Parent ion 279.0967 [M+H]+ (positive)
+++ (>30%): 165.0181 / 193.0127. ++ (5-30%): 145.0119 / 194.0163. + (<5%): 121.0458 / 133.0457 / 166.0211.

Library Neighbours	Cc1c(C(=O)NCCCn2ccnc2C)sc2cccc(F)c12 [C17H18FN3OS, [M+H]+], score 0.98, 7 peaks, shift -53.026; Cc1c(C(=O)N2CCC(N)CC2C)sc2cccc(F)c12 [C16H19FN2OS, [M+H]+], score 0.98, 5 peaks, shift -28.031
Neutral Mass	278.0889
Candidate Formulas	C8H15ClN6O3 (0.0 ppm), C16H19ClS (-0.6 ppm), C14H15FN2OS (+1.8 ppm), C13H17ClF2O2 (+3.3 ppm); 34 CHNOPSFCl formulas within 10 ppm
Formula	C14H15FN2OS
Precursor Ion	C14H16FN2OS+
Fragments	193.0127 C10H6FOS+, 165.0181 C9H6FS+
Smiles	Cc1c(C(=O)N2CCC(N)C2)sc2cccc(F)c12
Name	(3R)-1-(4-fluoro-3-methyl-1-benzothiophene-2-carbonyl)pyrrolidin-3-amine
Instrument	Bruker timsTOF Pro 2
Collision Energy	40 eV
Ccs	160.2
